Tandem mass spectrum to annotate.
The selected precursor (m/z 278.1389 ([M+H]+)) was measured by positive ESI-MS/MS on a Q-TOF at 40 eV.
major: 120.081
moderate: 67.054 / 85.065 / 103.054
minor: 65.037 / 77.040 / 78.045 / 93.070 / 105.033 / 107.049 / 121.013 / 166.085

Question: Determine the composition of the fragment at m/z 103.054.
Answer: C8H7+
Question: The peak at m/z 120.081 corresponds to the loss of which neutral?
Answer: C7H10O4
Question: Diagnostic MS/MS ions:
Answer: 120.081 = phenylalanine immonium
Question: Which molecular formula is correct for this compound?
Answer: C15H19NO4
Question: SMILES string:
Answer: C(Cc1ccccc1)(NC(=O)C1CCOCC1)C(=O)O
